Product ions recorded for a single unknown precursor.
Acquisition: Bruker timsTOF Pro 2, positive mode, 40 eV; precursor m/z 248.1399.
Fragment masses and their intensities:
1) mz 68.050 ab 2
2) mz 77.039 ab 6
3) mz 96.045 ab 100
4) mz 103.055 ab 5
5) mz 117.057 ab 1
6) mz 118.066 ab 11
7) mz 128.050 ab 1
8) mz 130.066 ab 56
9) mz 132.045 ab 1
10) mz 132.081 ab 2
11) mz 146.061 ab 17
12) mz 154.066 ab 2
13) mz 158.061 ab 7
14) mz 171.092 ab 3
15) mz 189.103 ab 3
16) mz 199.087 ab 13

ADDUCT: [M+H]+
FORMULA: C13H17N3O2
SMILES: CNC(=O)c1ccccc1NC1CCN(C)C1=O
NAME: N-methyl-2-[(1-methyl-2-oxopyrrolidin-3-yl)amino]benzamide
